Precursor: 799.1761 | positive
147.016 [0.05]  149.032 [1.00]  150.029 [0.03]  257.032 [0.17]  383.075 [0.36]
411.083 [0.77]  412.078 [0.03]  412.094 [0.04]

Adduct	[2M+Na]+
Formula	C14H15F3N6O2S
Precursor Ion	C28H30F6N12NaO4S2+
Smiles	NC(=O)Cn1cc(C(=O)N2CCCC(c3nc(C(F)(F)F)cs3)C2)nn1
Name	2-(4-{3-[4-(trifluoromethyl)-1,3-thiazol-2-yl]piperidine-1-carbonyl}-1H-1,2,3-triazol-1-yl)acetamide
Instrument	Bruker timsTOF Pro 2
Collision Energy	60 eV
Ccs	257.8
